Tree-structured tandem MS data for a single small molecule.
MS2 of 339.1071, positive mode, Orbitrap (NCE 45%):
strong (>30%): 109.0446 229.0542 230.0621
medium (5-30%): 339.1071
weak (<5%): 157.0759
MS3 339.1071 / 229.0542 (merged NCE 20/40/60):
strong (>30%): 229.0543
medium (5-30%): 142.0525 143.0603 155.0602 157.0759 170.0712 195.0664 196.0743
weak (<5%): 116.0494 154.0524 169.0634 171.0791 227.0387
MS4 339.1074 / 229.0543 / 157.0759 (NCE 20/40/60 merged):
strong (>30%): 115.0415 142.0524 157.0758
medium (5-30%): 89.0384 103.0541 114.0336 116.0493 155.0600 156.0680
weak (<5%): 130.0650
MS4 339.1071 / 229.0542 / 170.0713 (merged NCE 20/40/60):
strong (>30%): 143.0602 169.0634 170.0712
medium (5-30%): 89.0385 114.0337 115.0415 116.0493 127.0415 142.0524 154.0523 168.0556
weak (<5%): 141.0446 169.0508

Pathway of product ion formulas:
C18H16FN4S+, minus C7H7F gives C11H9N4S+, minus CHNS gives C10H8N3+
Q: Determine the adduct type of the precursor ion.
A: [M+H]+
Q: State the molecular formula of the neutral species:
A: C18H15FN4S
Q: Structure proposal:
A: Cn1c(SCc2ccc(F)cc2)nnc1-c1c[nH]c2ccccc12
